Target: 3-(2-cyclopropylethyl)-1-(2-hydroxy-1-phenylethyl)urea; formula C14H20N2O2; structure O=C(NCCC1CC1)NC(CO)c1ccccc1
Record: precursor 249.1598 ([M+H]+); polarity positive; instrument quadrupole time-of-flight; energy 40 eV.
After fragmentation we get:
abundant (over 30%)	103.055 [C8H7+]
less abundant (5 to 30%)	77.039 [C6H5+]; 79.054 [C6H7+]; 91.055 [C7H7+]; 120.081 [C8H10N+]; 121.065 [C8H9O+]
low abundance (up to 5%)	93.070 [C7H9+]
Collision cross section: 159.1
